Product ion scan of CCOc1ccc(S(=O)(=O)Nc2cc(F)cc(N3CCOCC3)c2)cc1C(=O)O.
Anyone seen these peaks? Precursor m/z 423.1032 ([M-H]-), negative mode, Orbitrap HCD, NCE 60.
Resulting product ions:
63.962 0.11 (O2S-) | 92.026 0.10 (C6H4O-) | 93.034 0.34 (C6H5O-) | 108.021 0.51 (C6H4O2-) | 121.029 0.62 (C7H5O2-) | 126.035 0.10 | 139.993 0.15 (C6H4O2S-) | 141.001 1.00 (C6H5O2S-) | 151.067 0.15 (C8H8FN2-) | 155.988 0.13 (C6H4O3S-) | 164.075 0.09 | 165.083 0.16 (C9H10FN2-) | 194.085 0.80 | 195.093 0.58 | 289.045 0.29 (C14H10FN2O2S-) | 305.075 0.10
